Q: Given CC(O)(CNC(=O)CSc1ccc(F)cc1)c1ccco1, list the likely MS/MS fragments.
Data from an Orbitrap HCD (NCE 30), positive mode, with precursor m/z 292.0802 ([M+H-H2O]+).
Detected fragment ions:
79.054:3 [C6H7+] 83.049:8 [C5H7O+] 96.080:17 [C6H10N+] 107.049:3 [C7H7O+] 124.075:100 [C7H10NO+] 136.075:3 [C8H10NO+] 141.017:15 [C7H6FS+] 165.078:3 [C9H11NO2+]
